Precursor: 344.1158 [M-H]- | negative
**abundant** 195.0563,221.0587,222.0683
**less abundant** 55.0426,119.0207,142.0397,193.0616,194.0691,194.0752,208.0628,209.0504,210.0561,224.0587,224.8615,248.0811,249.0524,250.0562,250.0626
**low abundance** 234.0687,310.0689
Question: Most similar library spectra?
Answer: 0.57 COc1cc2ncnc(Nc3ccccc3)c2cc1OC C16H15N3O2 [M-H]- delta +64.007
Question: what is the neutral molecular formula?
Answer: C19H15N5O2
Question: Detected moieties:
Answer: amide; methoxy; benzene ring; imidazole; pyrimidine
Question: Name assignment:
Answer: N-[1-(4-methoxyphenyl)-1H-1,3-benzodiazol-2-yl]pyrimidine-4-carboxamide
Question: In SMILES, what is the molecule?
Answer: COc1ccc(-n2c(NC(=O)c3ccncn3)nc3ccccc32)cc1
Question: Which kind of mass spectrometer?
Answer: Bruker timsTOF Pro 2
Question: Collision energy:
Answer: 60 eV
Question: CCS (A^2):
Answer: 264.7
